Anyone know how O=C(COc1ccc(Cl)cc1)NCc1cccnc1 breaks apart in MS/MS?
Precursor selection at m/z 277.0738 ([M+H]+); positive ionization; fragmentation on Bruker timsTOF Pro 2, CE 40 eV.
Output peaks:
80.050:6[C5H6N+] 92.050:5[C6H6N+] 93.058:41[C6H7N+] 107.061:100[C6H7N2+] 120.045:21[C7H6NO+] 149.071:5[C8H9N2O+] 150.079:3[C8H10N2O+]
